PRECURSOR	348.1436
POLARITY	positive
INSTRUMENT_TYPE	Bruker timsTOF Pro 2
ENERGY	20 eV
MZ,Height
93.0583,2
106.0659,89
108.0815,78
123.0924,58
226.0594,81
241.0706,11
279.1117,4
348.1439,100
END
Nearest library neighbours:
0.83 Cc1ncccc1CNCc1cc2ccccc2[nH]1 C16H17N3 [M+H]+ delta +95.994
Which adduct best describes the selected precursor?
[M+H]+
Best-fit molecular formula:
C17H16F3N5
Peak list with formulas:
226.0594 C10H7F3N3+, 108.0815 C7H10N+, 106.0659 C7H8N+
Identify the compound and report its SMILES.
C(NCc1cccnc1C)(c1cccc(C(F)(F)F)c1)c1nnc[nH]1
